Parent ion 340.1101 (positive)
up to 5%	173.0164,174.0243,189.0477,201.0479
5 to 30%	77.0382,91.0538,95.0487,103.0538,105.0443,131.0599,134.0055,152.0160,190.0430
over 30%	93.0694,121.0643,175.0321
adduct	[M+H]+
formula	C18H17N3O2S
precursor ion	C18H18N3O2S+
smiles	c1ccc(OC(C)C(=O)NCc2nccnc2-c2ccsc2)cc1
instrument	Orbitrap ID-X
collision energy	NCE 60
